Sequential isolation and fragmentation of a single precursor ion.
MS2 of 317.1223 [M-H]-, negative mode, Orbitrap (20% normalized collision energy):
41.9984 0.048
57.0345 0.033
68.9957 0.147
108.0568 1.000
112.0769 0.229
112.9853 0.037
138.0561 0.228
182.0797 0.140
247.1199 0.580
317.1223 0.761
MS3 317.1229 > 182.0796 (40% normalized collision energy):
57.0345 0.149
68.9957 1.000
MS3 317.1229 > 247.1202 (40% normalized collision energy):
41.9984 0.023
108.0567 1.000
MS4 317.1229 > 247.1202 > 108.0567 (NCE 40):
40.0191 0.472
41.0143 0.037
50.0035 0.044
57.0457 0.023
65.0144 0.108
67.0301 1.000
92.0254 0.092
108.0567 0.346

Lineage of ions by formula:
C13H16F3N4O2- -(C6H5N3O)-> C7H11F3NO-
C13H16F3N4O2- -(CHF3)-> C12H15N4O2- -(C7H9NO2)-> C5H6N3-
Proposed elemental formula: C13H17F3N4O2
What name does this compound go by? 4-hydroxy-N-(2-methylpyrimidin-4-yl)-4-(trifluoromethyl)azepane-1-carboxamide
Write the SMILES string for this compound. Cc1nccc(NC(=O)N2CCCC(O)(C(F)(F)F)CC2)n1
